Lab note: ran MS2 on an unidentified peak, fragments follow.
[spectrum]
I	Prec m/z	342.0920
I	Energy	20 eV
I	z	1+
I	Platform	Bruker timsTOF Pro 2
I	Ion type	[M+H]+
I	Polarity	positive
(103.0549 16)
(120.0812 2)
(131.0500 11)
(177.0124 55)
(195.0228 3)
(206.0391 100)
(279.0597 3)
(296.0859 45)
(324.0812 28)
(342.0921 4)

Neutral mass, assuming [M+H]+: 342.0920 - 1.0073 = 341.0847 Da.
Of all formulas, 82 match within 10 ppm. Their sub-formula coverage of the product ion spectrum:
C14H16FN3O4S +0.5 ppm, 71%
C10H15N9OS2 +1.8 ppm, 80%
C11H14F3N3O6 +3.7 ppm, 96%
C17H15N3O3S +3.8 ppm, 100%
C7H19ClF2N5O4P +4.7 ppm, 99%
Candidate C17H15N3O3S preferred (+3.8 ppm, RDBE 12); candidates such as C7H19ClF2N5O4P achieve the same coverage only with more heteroatom kinds.
Identify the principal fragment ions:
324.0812 C17H14N3O2S+, loss of water (H2O)
296.0859 C16H14N3OS+, loss of formic acid (or H2O + CO) (CH2O2)
206.0391 C9H8N3OS+, loss of C8H8O2
177.0124 C8H5N2OS+, loss of C9H11NO2
103.0549 C8H7+, loss of C9H9N3O3S
Conclusion: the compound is n1[nH]c(-c2cccs2)cc1C(=O)NCC(C(=O)O)c1ccccc1, formula C17H15N3O3S.
